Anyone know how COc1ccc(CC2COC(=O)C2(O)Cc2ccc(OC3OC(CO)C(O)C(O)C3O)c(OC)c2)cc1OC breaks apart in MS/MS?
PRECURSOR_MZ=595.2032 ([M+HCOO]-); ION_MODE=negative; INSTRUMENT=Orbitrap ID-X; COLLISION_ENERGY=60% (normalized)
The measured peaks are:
44.9976; 47 | 99.0080; 100 | 122.0365; 14 | 136.0520; 18 | 193.0856; 28
